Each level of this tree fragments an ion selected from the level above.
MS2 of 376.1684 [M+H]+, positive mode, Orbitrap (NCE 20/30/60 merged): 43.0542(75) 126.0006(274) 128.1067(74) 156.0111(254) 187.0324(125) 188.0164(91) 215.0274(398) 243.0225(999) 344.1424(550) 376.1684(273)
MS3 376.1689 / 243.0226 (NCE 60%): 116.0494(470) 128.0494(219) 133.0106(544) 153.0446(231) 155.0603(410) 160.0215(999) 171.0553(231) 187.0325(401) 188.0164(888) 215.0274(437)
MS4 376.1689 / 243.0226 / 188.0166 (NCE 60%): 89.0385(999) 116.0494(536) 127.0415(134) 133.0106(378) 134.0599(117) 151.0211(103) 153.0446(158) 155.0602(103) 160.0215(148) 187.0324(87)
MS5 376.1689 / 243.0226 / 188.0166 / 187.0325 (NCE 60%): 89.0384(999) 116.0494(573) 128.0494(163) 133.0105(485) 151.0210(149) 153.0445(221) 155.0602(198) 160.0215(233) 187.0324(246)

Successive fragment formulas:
C19H26N3O3S+, minus C7H19NO gives C12H7N2O2S+, minus C2HNO gives C10H6NOS+
Q: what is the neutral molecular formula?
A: C19H25N3O3S
Q: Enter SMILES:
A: O=C(Nc1ccc(C(=O)N(CCC)CCC)cc1)c1scnc1COC
